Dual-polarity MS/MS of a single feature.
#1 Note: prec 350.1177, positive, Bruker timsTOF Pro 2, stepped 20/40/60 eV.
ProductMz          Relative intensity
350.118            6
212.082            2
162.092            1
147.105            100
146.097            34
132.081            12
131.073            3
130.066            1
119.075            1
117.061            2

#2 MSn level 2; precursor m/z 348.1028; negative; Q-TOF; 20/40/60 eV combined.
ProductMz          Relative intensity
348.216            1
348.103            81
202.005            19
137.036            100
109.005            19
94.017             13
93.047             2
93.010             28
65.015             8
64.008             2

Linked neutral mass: 349.1104 from 350.1177 as [M+H]+, 349.1101 from 348.1028 as [M-H]-
What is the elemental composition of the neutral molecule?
C16H19N3O4S
Major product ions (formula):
from the [M-H]- precursor, 202.005 C6H6N2O4S-; 137.036 C6H5N2O2-; 109.005 C4HN2O2-; 94.017 C4H2N2O-; 93.010 C4HN2O-
Suggested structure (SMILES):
CCOC(=O)c1cn[nH]c1S(=O)(=O)N1CCCc2cc(C)ccc21
